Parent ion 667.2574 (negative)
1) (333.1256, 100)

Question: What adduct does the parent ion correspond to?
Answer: [2M-H]-
Question: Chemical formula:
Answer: C20H18N2O3
Question: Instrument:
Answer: Bruker timsTOF Pro 2
Question: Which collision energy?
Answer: 20 eV
Question: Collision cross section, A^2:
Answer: 256.8
